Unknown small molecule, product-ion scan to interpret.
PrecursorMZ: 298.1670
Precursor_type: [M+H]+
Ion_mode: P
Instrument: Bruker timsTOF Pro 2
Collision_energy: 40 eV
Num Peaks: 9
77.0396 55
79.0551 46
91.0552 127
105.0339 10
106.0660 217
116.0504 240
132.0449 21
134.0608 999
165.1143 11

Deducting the [M+H]+ adduct from the precursor gives 298.1670 - 1.0073 = 297.1597 Da.
Within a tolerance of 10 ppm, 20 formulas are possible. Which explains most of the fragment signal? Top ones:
C13H20FN5O2 -1.3 ppm, 100%
C16H19N5O +2.6 ppm, 100%
C14H24N3O2P -3.0 ppm, 100%
C10H21F2N5O3 -5.1 ppm, 98%
C13H23N5OS -8.8 ppm, 100%
Tie-break: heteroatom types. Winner C16H19N5O (+2.6 ppm, RDBE 10); runner-up C13H20FN5O2 needs more element kinds.
Major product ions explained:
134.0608 C8H8NO+, loss of C8H12N4
116.0504 C8H6N+, loss of C8H14N4O
106.0660 C7H8N+, loss of C9H12N4O
91.0552 C7H7+, loss of C9H13N5O
79.0551 C6H7+, loss of C10H13N5O
77.0396 C6H5+, loss of C10H15N5O; phenyl
Candidate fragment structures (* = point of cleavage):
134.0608 *C(=O)c1ccccc1NC
106.0660 *c1ccccc1NC
79.0551 *c1ccccc1*
77.0396 *c1ccccc1*
Assigned: N-methyl-2-[4-(pyrazin-2-yl)piperazine-1-carbonyl]aniline / C16H19N5O / CNc1ccccc1C(=O)N1CCN(c2cnccn2)CC1
